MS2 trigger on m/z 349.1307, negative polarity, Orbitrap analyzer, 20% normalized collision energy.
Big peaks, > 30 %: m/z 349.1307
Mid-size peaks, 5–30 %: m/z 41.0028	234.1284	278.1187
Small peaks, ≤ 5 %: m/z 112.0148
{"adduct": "[M-H]-", "candidate_formulas": "C19H18N4O3 (+0.2 ppm), C13H25F3O5S (+1.4 ppm), C15H27Cl2F3O (-3.2 ppm), C12H15FN10O2 (+4.7 ppm); 37 CHNOPSFCl formulas within 5 ppm", "formula": "C19H18N4O3", "groups": "amide; benzene ring", "smiles": "O=C(NCCC(c1ccccc1)c1ccccc1)c1n[nH]c(=O)[nH]c1=O", "name": "N-(3,3-diphenylpropyl)-3,5-dioxo-2,3,4,5-tetrahydro-1,2,4-triazine-6-carboxamide"}
